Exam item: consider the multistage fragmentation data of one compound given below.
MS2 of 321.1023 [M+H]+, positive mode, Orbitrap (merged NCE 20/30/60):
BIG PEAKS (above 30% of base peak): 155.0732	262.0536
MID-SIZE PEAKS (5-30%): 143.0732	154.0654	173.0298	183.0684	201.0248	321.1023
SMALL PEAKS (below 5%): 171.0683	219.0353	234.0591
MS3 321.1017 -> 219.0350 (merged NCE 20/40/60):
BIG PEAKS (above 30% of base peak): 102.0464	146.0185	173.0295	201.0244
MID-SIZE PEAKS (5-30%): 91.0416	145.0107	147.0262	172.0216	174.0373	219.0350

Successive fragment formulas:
C14H17N4O3S+ -(C3H8N3O)-> C11H9NO2S+
Question: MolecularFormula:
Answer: C14H16N4O3S
Question: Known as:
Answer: Eniporide
Question: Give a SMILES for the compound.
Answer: Cc1cc(-n2cccc2)c(S(C)(=O)=O)cc1C(=O)N=C(N)N
